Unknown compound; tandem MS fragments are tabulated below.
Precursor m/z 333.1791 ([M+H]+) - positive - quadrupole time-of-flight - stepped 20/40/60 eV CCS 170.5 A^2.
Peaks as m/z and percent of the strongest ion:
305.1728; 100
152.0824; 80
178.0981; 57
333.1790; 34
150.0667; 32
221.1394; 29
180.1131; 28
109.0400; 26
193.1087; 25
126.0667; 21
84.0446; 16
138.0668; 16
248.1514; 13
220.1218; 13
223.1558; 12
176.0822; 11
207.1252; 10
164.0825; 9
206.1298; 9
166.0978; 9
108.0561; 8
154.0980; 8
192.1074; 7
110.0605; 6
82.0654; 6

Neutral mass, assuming [M+H]+: 333.1791 - 1.0073 = 332.1718 Da.
Only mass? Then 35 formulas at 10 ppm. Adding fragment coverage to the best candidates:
C11H21FN8O3 -0.7 ppm, 79%
C12H25N6O3P -2.3 ppm, 71%
C14H20N8O2 +2.7 ppm, 99%
C11H24ClF3N6 +4.6 ppm, 73%
C11H24N8O2S -7.4 ppm, 74%
Record: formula C14H20N8O2; mass accuracy +2.7 ppm; RDBE 9; chosen by fragment support.
Consistent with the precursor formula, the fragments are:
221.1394 C11H17N4O+, loss of C3H4N4O
180.1131 C9H14N3O+, loss of C5H7N5O
178.0981 C9H12N3O+, loss of C5H9N5O
152.0824 C7H10N3O+, loss of C7H11N5O
150.0667 C7H8N3O+, loss of C7H13N5O
Portions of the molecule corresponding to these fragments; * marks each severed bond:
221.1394 *N1CCN(c2nc(C)cc(OCC)n2)CC1
152.0824 *N(*)c1nc(C)cc(OCC)n1
150.0667 *N(*)c1nc(C)cc(OCC)n1
Solution: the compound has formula C14H20N8O2 and SMILES CCOc1cc(C)nc(N2CCN(C(=O)Cn3cnnn3)CC2)n1.
